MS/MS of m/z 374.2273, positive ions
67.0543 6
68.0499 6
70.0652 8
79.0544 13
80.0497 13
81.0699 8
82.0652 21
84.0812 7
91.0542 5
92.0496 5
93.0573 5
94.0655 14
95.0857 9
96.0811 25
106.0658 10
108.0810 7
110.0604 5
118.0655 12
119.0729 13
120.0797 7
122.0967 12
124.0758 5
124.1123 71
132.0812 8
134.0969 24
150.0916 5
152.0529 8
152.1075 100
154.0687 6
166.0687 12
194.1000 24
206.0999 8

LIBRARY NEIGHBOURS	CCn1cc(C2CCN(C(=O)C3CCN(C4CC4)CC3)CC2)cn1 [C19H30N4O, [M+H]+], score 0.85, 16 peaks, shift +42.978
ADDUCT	[M+H]+
FORMULA	C21H31N3OS
SMILES	O=C(C1CCN(C2CC2)CC1)N1CCCC(c2nc3c(s2)CCCC3)C1
NAME	2-[1-(1-cyclopropylpiperidine-4-carbonyl)piperidin-3-yl]-4,5,6,7-tetrahydro-1,3-benzothiazole
INSTRUMENT	Bruker timsTOF Pro 2
COLLISION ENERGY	60 eV
CCS	192.6
